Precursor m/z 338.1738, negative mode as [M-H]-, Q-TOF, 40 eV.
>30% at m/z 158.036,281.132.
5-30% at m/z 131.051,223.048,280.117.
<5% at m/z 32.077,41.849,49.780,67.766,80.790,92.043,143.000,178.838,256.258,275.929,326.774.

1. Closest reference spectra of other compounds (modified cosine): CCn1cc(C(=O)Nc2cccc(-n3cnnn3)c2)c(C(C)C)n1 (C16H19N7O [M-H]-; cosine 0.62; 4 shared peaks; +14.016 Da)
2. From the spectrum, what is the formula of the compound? C17H21N7O
3. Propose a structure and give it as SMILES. CCn1nnnc1-c1cccc(NC(=O)c2cnn(C(C)(C)C)c2)c1
